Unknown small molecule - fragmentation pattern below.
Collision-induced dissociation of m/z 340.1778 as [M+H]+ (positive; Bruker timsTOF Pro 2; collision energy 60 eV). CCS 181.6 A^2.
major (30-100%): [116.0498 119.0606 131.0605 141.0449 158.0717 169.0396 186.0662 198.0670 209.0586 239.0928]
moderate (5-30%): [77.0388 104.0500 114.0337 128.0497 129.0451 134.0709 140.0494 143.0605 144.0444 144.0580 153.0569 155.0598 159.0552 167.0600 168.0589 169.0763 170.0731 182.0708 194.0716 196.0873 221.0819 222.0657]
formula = C18H21N5O2
smiles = CC(C)CNC(=O)CCc1nc2c(cnn2-c2ccccc2)c(=O)[nH]1
